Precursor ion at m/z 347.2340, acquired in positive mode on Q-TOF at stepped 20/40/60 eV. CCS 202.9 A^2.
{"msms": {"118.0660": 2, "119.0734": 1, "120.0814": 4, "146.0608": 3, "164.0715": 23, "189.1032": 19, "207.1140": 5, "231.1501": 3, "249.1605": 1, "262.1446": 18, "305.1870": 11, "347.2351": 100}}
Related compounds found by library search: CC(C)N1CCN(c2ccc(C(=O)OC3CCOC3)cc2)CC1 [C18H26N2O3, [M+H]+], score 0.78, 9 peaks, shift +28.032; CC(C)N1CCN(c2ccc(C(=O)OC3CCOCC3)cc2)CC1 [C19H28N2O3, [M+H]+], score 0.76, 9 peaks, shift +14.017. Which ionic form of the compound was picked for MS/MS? [M+H]+. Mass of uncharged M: 346.2256. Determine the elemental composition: C20H30N2O3. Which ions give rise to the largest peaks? 305.1870 C17H25N2O3+, 262.1446 C15H20NO3+, 231.1501 C14H19N2O+, 207.1140 C11H15N2O2+, 189.1032 C11H13N2O+, 164.0715 C9H10NO2+, 120.0814 C8H10N+. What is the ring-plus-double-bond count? 7. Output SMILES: CC(C)N1CCN(c2ccc(C(=O)OCC3CCCCO3)cc2)CC1.
